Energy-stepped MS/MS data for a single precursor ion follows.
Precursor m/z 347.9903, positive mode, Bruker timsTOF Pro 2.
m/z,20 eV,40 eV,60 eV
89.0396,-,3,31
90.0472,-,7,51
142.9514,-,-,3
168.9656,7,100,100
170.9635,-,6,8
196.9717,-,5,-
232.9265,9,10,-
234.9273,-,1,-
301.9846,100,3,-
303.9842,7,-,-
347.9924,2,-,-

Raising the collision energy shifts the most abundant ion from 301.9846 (C11H13BrNO2S+) to 168.9656 (C7H6Br+).
Adduct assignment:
[M+H]+
Interpreted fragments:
301.9846 C11H13BrNO2S+; 232.9265 C7H6BrO2S+; 168.9656 C7H6Br+; 90.0472 C7H6+; 89.0396 C7H5+
Based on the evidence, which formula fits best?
C12H14BrNO4S
Putative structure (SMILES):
Cc1ccc(Br)cc1S(=O)(=O)N1CCCC1C(=O)O
